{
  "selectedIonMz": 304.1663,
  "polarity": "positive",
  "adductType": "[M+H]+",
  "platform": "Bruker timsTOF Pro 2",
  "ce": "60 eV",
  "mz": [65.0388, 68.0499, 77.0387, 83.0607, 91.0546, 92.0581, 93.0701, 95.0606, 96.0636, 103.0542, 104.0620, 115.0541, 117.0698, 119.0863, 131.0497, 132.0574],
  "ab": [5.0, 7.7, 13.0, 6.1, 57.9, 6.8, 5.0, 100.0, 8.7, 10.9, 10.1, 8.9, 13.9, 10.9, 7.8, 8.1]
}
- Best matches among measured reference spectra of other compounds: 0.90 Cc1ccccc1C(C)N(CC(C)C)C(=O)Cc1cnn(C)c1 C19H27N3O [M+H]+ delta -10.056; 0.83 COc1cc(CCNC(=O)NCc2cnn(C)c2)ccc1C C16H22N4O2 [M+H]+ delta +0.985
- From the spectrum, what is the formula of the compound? C16H21N3O3
- Any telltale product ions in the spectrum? 77.0387 = phenyl
- What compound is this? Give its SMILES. Cc1cccc(OCC(O)CNC(=O)Cn2cc(C)cn2)c1
- Name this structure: N-[2-hydroxy-3-(3-methylphenoxy)propyl]-2-(4-methyl-1H-pyrazol-1-yl)acetamide
